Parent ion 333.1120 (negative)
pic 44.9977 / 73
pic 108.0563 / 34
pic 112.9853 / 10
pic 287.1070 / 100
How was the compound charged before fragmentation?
[M+HCOO]-
Monoisotopic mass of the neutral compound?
288.1142
What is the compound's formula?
C15H17ClN4
What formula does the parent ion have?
C16H18ClN4O2-
Substructures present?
aniline nitrogen; benzene ring; pyrrolidine; pyrimidine; aryl chloride
Structure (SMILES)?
Cc1nccc(NC2CCN(c3ccc(Cl)cc3)C2)n1
Instrument:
Orbitrap ID-X
Which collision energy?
NCE 15/20/60 merged
